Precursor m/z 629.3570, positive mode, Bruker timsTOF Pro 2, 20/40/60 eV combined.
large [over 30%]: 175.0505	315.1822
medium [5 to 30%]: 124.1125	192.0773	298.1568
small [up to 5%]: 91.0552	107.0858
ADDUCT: [2M+H]+
NEUTRAL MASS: 314.1743
FORMULA: C17H22N4O2
SMILES: Cn1cc(-c2ccoc2C(=O)NC2CCC3(CC2)CC3N)cn1
